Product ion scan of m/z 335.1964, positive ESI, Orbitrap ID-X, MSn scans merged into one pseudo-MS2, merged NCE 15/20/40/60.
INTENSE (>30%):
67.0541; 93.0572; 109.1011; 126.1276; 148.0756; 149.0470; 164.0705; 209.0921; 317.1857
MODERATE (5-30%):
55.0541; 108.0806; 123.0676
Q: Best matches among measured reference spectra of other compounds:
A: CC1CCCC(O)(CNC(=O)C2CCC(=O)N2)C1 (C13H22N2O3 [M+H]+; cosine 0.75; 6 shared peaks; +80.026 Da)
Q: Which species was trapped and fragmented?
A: [M+H]+
Q: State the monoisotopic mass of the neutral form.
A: 334.1893
Q: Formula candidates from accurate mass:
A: C18H26N2O4 (-0.4 ppm), C11H26N8O2S (-2.5 ppm), C13H26F4N2O3 (+3.5 ppm); 14 CHNOPSFCl formulas within 5 ppm
Q: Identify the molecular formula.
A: C18H26N2O4
Q: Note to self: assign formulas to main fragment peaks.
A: 317.1857 C18H25N2O3+, 209.0921 C10H13N2O3+, 164.0705 C9H10NO2+, 109.1011 C8H13+, 67.0541 C5H7+
Q: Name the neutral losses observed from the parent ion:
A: H2O (water) to 317.1857
Q: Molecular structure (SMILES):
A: C1CCCC(C(O)CNC(=O)C(=O)Nc2cc(C)ccc2OC)C1
